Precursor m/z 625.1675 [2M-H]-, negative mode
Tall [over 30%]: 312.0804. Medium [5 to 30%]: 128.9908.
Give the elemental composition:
C15H17ClFNO3
Contained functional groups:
carboxylic acid, amide, benzene ring, piperidine, aryl fluoride, aryl chloride
Suggested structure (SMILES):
O=C(O)CCC1CCCN(C(=O)c2cc(Cl)ccc2F)C1
Instrument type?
Bruker timsTOF Pro 2
Collision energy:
40 eV
Collision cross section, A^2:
232.3
